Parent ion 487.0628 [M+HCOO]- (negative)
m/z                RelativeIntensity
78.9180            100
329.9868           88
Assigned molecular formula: C20H19BrN4O3. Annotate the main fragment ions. 329.9868 C14H9BrN3O2-. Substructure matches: amide; benzene ring; pyridine; aryl bromide. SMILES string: O=C(Cn1cc(-c2nc(-c3cccc(Br)c3)no2)ccc1=O)NC1CCCC1. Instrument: Orbitrap ID-X. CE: stepped or merged NCE 20/30/60.
